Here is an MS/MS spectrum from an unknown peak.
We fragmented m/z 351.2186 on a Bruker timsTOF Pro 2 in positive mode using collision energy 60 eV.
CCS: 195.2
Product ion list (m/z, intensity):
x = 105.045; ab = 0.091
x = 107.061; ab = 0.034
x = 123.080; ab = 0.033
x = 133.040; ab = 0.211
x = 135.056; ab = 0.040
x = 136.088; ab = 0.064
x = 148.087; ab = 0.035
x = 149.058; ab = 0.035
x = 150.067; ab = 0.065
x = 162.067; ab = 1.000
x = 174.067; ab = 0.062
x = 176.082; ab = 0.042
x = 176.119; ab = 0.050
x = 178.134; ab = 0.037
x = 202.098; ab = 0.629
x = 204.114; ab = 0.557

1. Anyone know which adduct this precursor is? [M+H]+
2. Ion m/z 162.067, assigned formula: C8H8N3O+
3. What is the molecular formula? C21H26N4O
4. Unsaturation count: 11
5. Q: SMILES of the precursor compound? Cc1nc(N2CCCC2)ccc1NC(=O)NC1(C)Cc2ccccc2C1
